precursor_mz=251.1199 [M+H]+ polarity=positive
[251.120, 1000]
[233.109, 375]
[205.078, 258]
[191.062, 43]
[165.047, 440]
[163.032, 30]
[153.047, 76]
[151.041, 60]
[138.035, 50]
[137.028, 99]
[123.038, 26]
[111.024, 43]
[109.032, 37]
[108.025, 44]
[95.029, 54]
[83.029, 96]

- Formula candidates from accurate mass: C6H15FN8S (+0.7 ppm), C14H19O2P (+1.4 ppm), C13H15FN2O2 (+3.5 ppm), C6H12F2N8O (+9.6 ppm); 12 CHNOPSFCl formulas within 10 ppm
- What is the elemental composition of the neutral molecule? C13H15FN2O2
- Assign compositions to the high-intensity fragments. 233.109 C13H14FN2O+; 205.078 C11H10FN2O+; 165.047 C8H6FN2O+; 153.047 C7H6FN2O+; 137.028 C7H4FNO+
- Rings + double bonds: 7
- Present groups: alcohol, benzene ring, piperidine, aryl fluoride
- Report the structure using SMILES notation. CC1CN(c2nc3ccc(F)cc3o2)CCC1O
- Instrument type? Bruker timsTOF Pro 2
- CE: 20/40/60 eV combined
- Collision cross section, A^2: 154.8
